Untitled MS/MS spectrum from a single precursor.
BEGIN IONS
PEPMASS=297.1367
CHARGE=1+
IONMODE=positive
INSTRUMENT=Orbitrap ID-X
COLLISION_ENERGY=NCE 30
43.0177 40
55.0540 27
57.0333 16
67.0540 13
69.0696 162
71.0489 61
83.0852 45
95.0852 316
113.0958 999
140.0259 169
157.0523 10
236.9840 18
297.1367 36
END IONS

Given [M+H]+, one obtains M = 297.1367 - 1.0073 = 296.1294 Da.
Formula: C15H21ClN2O2, +0.9 ppm, RDBE 6 (one of 14 candidates at 5 ppm).
Main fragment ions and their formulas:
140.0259 C7H7ClN+, loss of C8H15NO2
113.0958 C7H13O+, loss of C8H9ClN2O
95.0852 C7H11+, loss of C8H11ClN2O2
83.0852 C6H11+, loss of C9H11ClN2O2
71.0489 C4H7O+, loss of C11H15ClN2O
69.0696 C5H9+, loss of C10H13ClN2O2
43.0177 C2H3O+, loss of C13H19ClN2O
Candidate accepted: CCC1(C(=O)NC(C)c2ccc(Cl)cn2)CCOCC1, C15H21ClN2O2.
